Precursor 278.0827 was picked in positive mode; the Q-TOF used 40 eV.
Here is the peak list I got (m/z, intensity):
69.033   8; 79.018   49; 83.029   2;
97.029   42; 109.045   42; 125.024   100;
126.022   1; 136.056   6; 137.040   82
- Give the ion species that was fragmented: [M+H]+
- Which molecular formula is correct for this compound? C14H12FNO4
- Annotate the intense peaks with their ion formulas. 137.040 C8H6FO+; 136.056 C8H7FN+; 125.024 C6H5O3+; 109.045 C7H6F+; 97.029 C5H5O2+; 79.018 C5H3O+; 69.033 C4H5O+
- Report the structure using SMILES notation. Cc1cc(F)cc(C(=O)NCc2ccc(C(=O)O)o2)c1
